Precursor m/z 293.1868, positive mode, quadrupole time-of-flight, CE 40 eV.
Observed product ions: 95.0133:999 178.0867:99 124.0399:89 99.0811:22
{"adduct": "[M+H]+", "precursor_ion": "C16H25N2O3+", "formula": "C16H24N2O3", "smiles": "CC(NC1CCN(C(=O)c2ccco2)CC1)C1CCCO1"}
